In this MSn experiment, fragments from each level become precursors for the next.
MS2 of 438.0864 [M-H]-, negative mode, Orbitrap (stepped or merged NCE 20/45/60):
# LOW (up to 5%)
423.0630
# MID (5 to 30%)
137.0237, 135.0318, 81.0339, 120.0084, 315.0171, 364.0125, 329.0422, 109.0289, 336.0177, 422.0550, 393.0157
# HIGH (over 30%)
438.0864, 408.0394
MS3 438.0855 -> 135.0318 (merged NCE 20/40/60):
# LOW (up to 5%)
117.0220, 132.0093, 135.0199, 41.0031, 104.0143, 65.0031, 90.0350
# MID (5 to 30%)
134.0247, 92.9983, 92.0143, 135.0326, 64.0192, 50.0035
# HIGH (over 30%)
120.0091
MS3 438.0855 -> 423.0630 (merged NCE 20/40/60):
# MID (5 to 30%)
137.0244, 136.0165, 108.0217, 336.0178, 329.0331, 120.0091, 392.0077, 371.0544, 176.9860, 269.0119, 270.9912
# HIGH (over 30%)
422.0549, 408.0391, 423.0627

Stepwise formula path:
C22H17ClN3O5- -(CH3)-> C21H14ClN3O5-
FORMULA: C22H18ClN3O5
SMILES: COc1cc(C(=O)Nc2ccc(Cl)c(-c3nc4ncccc4o3)c2)cc(OC)c1OC
